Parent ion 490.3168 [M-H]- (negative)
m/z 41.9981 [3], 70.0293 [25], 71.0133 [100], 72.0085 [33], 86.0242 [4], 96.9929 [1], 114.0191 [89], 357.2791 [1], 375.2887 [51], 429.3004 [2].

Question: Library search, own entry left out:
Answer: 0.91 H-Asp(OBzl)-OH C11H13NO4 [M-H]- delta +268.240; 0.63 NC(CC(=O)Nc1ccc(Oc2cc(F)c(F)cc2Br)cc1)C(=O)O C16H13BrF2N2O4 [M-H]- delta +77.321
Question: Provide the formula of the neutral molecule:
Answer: C28H45NO6
Question: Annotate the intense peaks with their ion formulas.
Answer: 375.2887 C24H39O3-; 114.0191 C4H4NO3-; 71.0133 C3H3O2-
Question: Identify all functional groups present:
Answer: carboxylic acid, ester, primary amine, steroid-type tetracycle
Question: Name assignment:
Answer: alpha-2,3-sialyltransferase-IN-1
Question: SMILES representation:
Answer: CC(CCC(=O)O)C1CCC2C3CCC4CC(OC(=O)C(N)CC(=O)O)CCC4(C)C3CCC12C
Question: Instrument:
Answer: Orbitrap ID-X
Question: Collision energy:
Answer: 60% (normalized)
